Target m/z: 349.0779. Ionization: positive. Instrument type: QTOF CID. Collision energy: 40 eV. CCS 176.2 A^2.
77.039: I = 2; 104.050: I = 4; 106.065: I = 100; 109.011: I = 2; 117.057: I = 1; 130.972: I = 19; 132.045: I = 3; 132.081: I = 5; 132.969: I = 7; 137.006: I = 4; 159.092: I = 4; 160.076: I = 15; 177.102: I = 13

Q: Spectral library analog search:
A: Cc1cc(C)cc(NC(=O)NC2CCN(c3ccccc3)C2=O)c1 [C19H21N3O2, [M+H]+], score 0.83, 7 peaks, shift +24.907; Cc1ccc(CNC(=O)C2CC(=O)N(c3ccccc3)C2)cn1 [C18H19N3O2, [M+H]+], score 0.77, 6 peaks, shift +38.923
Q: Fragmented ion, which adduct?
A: [M+H]+
Q: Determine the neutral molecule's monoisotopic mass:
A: 348.0699
Q: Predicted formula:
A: C17H17ClN2O2S
Q: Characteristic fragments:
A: 77.039 = phenyl
Q: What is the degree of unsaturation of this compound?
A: 10
Q: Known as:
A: 3-(5-chlorothiophen-2-yl)-N-(2-oxo-1-phenylpyrrolidin-3-yl)propanamide
Q: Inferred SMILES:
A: O=C(CCc1ccc(Cl)s1)NC1CCN(c2ccccc2)C1=O
